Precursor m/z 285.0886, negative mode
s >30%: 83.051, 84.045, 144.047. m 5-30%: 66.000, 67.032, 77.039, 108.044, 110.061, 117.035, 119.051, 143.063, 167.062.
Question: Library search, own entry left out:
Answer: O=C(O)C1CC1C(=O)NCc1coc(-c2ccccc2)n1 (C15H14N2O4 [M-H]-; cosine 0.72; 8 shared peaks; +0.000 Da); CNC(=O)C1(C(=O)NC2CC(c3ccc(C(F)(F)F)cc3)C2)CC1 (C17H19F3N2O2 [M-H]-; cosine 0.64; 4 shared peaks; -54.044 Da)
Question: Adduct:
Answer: [M-H]-
Question: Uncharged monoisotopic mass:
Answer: 286.0954
Question: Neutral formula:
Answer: C15H14N2O4
Question: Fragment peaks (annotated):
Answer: 144.047 C9H6NO-, 84.045 C4H6NO-, 83.051 C5H7O-
Question: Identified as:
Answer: 1-{[(2-phenyl-1,3-oxazol-4-yl)methyl]carbamoyl}cyclopropane-1-carboxylic acid
Question: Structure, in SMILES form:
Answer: O=C(O)C1(C(=O)NCc2coc(-c3ccccc3)n2)CC1
Question: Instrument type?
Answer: Bruker timsTOF Pro 2
Question: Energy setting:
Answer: 60 eV
Question: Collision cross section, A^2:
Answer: 174.6
